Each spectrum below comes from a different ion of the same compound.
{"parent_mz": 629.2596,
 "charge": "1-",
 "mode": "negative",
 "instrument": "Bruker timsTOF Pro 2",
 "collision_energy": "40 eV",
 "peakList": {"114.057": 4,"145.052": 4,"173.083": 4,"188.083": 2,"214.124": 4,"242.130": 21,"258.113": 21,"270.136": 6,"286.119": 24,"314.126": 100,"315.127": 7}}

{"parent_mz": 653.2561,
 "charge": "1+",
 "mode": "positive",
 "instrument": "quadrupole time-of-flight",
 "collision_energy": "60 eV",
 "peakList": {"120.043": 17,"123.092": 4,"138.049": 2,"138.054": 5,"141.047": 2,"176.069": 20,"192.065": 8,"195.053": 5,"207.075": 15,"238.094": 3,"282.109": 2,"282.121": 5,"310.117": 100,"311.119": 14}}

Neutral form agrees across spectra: 315.1334 from 629.2596 as [2M-H]-; 315.1334 from 653.2561 as [2M+Na]+.
- Which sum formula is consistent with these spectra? C15H17N5O3
- Annotate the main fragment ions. from the [2M+Na]+ precursor, 176.069 C8H11NNaO2+; 138.054 C7H8NO2+; 120.043 C5H7NNaO+
- Enter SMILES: CC(C(=O)N1CCC(C(=O)O)C1)n1nnc(-c2ccccc2)n1
